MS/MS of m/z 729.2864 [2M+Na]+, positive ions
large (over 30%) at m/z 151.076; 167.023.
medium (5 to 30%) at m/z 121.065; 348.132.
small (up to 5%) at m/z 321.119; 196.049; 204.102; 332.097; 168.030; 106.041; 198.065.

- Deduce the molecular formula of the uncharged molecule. C18H19N5O3
- Fragmentation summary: 151.076 C9H11O2+, 121.065 C8H9O+
- SMILES: c1(OC)cc(OC)ccc1CN(C)C(=O)c1ccccc1-n1cnnn1
- Instrument: Bruker timsTOF Pro 2
- Which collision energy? 60 eV
- Collision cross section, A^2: 246.3
